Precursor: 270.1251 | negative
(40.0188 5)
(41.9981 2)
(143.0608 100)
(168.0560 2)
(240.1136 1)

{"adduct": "[M-H]-", "neutral_mass": "271.1321", "formula": "C15H17N3O2", "precursor_ion": "C15H16N3O2-", "fragments": "40.0188 C2H2N-", "smiles": "CC1(CNC(=O)c2cnc(-c3ccccc3)[nH]2)COC1", "instrument": "Orbitrap ID-X", "collision_energy": "NCE 60"}
